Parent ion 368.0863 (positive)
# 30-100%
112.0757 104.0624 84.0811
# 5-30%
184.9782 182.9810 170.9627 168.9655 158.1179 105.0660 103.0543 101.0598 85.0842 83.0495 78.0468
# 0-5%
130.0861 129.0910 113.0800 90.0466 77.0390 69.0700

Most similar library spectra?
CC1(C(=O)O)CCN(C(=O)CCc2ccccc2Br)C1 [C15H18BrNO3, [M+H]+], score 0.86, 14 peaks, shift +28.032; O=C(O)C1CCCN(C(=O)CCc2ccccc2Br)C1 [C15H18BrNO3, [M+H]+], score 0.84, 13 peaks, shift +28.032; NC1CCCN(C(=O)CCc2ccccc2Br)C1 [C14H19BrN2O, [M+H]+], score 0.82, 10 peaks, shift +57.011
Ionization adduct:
[M+H]+
Top-ranked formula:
C17H22BrNO3
Annotated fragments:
182.9810 C8H8Br+; 168.9655 C7H6Br+; 158.1179 C8H16NO2+; 112.0757 C6H10NO+; 104.0624 C8H8+; 101.0598 C5H9O2+; 84.0811 C5H10N+; 78.0468 C6H6+
Any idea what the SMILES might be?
CCOC(=O)C1CCCN(C(=O)CCc2cccc(Br)c2)C1
Which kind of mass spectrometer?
Bruker timsTOF Pro 2
Which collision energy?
60 eV
Collision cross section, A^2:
169.5
